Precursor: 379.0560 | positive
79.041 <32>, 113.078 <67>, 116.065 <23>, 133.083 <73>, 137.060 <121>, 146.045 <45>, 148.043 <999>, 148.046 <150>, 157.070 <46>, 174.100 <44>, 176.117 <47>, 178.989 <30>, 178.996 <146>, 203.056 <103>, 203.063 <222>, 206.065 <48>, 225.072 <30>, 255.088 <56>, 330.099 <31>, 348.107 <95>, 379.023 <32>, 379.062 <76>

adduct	[M+Na]+
formula	C15H17FN2O3S2
precursor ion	C15H17FN2NaO3S2+
fragments	178.996 C9H4FOS+, 148.043 C5H10NO2S+, 79.041 C5H5N+
smiles	NS(=O)(=O)CC1CCCN(C(=O)c2cc3c(F)cccc3s2)C1
name	[1-(4-fluoro-1-benzothiophene-2-carbonyl)piperidin-3-yl]methanesulfonamide
instrument	Bruker timsTOF Pro 2
collision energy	40 eV
ccs	188.7
